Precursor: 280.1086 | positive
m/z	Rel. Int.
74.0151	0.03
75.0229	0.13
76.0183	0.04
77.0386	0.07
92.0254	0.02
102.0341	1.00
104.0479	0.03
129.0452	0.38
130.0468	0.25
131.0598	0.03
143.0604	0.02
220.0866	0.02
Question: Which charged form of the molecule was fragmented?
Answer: [M+H]+
Question: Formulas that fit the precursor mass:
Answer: C9H18F4NO2P (+0.7 ppm), C16H13N3O2 (+2.0 ppm), C13H17ClF3N (+4.2 ppm), C11H13F4N3O (+6.6 ppm), C8H18ClN7S (-7.1 ppm); 24 CHNOPSFCl formulas within 10 ppm
Question: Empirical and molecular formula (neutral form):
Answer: C16H13N3O2
Question: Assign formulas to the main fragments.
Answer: 129.0452 C8H5N2+, 102.0341 C7H4N+, 77.0386 C6H5+, 76.0183 C5H2N+, 75.0229 C6H3+, 74.0151 C6H2+
Question: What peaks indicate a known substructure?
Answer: 77.0386 = phenyl
Question: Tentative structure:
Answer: COc1ccccc1NC(=O)c1cnc2ccccc2n1
Question: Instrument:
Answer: Bruker timsTOF Pro 2
Question: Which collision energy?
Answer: 60 eV
Question: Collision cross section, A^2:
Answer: 162.4
